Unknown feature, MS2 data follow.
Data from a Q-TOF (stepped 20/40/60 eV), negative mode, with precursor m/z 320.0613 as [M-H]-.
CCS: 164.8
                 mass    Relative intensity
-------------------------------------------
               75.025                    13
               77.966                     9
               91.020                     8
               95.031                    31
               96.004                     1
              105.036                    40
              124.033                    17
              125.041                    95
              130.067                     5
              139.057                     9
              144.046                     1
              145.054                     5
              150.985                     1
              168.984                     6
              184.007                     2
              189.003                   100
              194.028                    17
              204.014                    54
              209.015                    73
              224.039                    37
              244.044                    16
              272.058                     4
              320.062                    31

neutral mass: 321.0682
fragments: 209.015 C9H7NO3S-; 189.003 C7H6FO3S-; 125.041 C7H6FO-
formula: C12H16FNO6S
groups: carboxylic acid; methoxy; sulfonamide; benzene ring; aryl fluoride
name: 2-(2-fluoro-3-methoxybenzenesulfonamido)-3-methoxy-2-methylpropanoic acid
smiles: COCC(C)(NS(=O)(=O)c1cccc(OC)c1F)C(=O)O
